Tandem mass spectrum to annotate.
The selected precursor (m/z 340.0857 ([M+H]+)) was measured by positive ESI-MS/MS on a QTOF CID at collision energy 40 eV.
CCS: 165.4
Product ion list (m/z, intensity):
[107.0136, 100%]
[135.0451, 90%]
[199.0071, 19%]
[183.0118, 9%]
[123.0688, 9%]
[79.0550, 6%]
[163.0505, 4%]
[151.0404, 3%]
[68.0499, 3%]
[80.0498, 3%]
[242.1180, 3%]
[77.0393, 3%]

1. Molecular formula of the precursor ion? C15H18NO6S+
2. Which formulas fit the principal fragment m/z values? 199.0071 C8H7O4S+; 183.0118 C8H7O3S+; 135.0451 C8H7O2+; 123.0688 C7H9NO+; 107.0136 C6H3O2+; 80.0498 C5H6N+; 79.0550 C6H7+; 68.0499 C4H6N+
3. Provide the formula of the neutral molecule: C15H17NO6S
4. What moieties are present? carboxylic acid; sulfonamide; benzene ring; pyrrolidine
5. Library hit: 7-(2,3-dihydro-1,4-benzodioxine-5-sulfonyl)-7-azabicyclo[2.2.1]heptane-2-carboxylic acid
6. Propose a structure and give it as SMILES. O=C(O)C1CC2CCC1N2S(=O)(=O)c1cccc2c1OCCO2
